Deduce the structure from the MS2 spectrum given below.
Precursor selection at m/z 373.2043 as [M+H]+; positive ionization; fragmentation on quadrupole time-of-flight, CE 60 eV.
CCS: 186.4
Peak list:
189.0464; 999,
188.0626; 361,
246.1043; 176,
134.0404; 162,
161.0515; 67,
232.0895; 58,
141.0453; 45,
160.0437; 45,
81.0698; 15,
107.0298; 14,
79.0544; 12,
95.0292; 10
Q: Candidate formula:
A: C20H25FN4O2
Q: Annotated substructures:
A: amide; tertiary amine; benzene ring; pyrazole; aryl fluoride
Q: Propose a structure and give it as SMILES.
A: CN1CCN(C(=O)c2ccn(-c3ccc(F)cc3)n2)CCC12CCOCC2
